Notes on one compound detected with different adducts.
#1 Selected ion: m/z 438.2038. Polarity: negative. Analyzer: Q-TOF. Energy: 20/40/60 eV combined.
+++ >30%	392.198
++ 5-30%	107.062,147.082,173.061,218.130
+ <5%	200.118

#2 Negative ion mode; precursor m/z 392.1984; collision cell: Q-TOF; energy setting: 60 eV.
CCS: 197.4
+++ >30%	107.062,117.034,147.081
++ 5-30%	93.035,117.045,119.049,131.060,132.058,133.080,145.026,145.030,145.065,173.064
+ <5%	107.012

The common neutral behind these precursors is 393.2056 from 438.2038 as [M+HCOO]-, 393.2057 from 392.1984 as [M-H]-.
Formula: C23H27N3O3
Fragments: from the [M+HCOO]- precursor, 392.198 C23H26N3O3-, 218.130 C12H16N3O-, 173.061 C11H9O2-, 147.082 C10H11O-, 107.062 C6H7N2-
Smiles: NC(=O)C1CCN(c2ccccc2NC(=O)CC2CCOc3ccccc32)CC1
